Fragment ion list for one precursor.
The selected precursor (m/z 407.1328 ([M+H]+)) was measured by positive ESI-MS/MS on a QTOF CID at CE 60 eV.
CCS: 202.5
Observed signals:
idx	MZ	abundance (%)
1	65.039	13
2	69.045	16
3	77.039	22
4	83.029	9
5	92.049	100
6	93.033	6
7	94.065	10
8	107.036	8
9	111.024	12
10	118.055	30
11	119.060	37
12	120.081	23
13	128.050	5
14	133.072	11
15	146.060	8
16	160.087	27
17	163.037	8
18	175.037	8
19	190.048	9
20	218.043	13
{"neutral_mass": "406.1253", "precursor_ion": "C19H18F3N4O3+", "formula": "C19H17F3N4O3", "smiles": "CC1NC(C(=O)Nc2cccc(OCC(F)(F)F)c2)=NN(c2ccccc2)C1=O"}
